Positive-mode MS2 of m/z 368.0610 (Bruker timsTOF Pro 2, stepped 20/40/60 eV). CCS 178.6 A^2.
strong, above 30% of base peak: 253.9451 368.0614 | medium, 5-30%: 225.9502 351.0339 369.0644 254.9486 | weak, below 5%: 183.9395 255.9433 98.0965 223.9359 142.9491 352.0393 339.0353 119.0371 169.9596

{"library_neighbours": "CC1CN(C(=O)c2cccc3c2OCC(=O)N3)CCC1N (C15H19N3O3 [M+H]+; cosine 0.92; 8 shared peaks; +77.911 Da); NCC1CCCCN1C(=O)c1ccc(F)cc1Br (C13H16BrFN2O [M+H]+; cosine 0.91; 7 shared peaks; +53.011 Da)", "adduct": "[M+H]+", "formula": "C15H18BrN3O3", "fragments": "351.0339 C15H16BrN2O3+; 253.9451 C9H5BrNO3+; 225.9502 C8H5BrNO2+; 183.9395 C6H3BrNO+", "neutral_losses": "H3N (ammonia) to 351.0339", "groups": "amide; lactam; secondary amine; benzene ring; pyrrolidine; aryl bromide", "smiles": "Brc1cc2c(cc1C(=O)NC1CCNC1(C)C)OCC(=O)N2"}
